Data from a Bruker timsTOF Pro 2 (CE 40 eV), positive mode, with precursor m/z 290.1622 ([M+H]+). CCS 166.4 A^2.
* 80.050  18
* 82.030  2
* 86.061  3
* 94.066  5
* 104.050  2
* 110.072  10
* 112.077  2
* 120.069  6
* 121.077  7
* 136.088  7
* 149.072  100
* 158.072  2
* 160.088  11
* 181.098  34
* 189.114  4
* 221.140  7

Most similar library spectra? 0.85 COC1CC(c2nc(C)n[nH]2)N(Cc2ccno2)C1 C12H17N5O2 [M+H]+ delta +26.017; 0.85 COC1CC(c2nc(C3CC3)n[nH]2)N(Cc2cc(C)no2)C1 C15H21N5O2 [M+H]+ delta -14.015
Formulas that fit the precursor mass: C14H19N5O2 (+3.6 ppm), C11H23ClF3N3 (+5.8 ppm), C13H23NO6 (+8.3 ppm), C9H17F2N9 (-8.9 ppm), C11H20F5N3 (-9.7 ppm); 14 CHNOPSFCl formulas within 10 ppm
Formula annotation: C14H19N5O2
Assign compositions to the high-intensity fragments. 181.098 C9H13N2O2+, 160.088 C9H10N3+, 149.072 C8H9N2O+, 110.072 C5H8N3+, 80.050 C5H6N+
Molecule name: 3-cyclopropyl-5-[(2S,4R)-4-methoxy-1-[(1,2-oxazol-3-yl)methyl]pyrrolidin-2-yl]-1H-1,2,4-triazole
Structure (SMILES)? COC1CC(c2nc(C3CC3)n[nH]2)N(Cc2ccon2)C1
